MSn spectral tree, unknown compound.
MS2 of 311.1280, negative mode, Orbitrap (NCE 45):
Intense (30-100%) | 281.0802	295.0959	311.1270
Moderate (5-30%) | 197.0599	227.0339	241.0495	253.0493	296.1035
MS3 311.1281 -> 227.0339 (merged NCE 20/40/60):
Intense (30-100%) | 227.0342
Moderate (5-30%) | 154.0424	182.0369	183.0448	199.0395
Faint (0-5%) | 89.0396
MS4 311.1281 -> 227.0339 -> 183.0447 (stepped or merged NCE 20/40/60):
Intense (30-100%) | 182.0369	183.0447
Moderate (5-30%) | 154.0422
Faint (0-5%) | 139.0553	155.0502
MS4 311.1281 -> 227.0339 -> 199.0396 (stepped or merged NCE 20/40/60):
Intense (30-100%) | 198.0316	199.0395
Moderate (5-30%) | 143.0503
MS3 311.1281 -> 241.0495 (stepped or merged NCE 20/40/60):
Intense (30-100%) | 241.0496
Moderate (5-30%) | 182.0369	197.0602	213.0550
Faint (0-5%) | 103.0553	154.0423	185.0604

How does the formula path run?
C19H19O4- -(C6H12)-> C13H7O4- -(CO2)-> C12H7O2-
C19H19O4- -(C6H12)-> C13H7O4- -(CO)-> C12H7O3-
C19H19O4- -(C5H10)-> C14H9O4-
{"adduct": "[M-H]-", "formula": "C19H20O4", "smiles": "C=CC(C)(C)c1c2c(c(O)c3ccc(=O)oc13)C=CC(C)(C)O2", "name": "nor-Dentatin"}
